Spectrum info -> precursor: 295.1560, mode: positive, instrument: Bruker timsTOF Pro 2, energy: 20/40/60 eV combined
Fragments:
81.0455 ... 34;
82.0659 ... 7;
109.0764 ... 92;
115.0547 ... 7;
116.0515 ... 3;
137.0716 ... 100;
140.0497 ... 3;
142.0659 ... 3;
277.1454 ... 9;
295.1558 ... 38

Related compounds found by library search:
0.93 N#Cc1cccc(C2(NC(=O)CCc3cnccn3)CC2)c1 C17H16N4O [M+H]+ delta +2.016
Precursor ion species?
[M+H]+
Formula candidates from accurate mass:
C17H18N4O (+2.3 ppm), C13H26O5S (-4.7 ppm), C10H15FN10 (+7.5 ppm); 21 CHNOPSFCl formulas within 10 ppm
Proposed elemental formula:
C17H18N4O
Fragment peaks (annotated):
137.0716 C7H9N2O+; 109.0764 C6H9N2+; 81.0455 C4H5N2+
Sum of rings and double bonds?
11
Tentative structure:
CC(Cc1cnc[nH]1)C(=O)NC1(c2cccc(C#N)c2)CC1
